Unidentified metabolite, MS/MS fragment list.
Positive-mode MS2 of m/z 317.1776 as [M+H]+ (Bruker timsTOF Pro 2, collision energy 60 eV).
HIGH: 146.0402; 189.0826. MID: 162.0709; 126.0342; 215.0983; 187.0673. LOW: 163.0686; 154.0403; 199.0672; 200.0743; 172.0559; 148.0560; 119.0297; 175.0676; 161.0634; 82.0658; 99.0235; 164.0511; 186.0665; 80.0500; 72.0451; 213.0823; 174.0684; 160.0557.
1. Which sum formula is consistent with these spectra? C17H21FN4O
2. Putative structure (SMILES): CCNC(=O)CN1CCN(c2ccc3ccc(F)cc3n2)CC1
